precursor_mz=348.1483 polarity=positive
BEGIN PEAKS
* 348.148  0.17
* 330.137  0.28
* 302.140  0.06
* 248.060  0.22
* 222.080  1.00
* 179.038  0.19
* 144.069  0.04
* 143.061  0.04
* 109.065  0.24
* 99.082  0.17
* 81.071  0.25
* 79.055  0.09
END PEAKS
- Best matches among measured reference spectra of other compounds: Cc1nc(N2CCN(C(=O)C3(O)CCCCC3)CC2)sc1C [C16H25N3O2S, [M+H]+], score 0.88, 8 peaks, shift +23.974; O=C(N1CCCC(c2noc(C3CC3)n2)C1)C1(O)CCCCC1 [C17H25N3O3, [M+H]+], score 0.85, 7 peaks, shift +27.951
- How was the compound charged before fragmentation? [M+H]+
- Exact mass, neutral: 347.1401
- Write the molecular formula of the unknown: C18H22ClN3O2
- Which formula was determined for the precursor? C18H23ClN3O2+
- Peak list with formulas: 330.137 C18H21ClN3O+, 248.060 C12H11ClN3O+, 222.080 C11H13ClN3+, 179.038 C9H8ClN2+, 109.065 C7H9O+, 99.082 C6H11O+, 81.071 C6H9+, 79.055 C6H7+
- Annotation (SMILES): N#Cc1ccc(N2CCN(C(=O)C3(O)CCCCC3)CC2)c(Cl)c1
- Instrument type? Bruker timsTOF Pro 2
- Which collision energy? stepped 20/40/60 eV
- CCS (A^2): 188.2
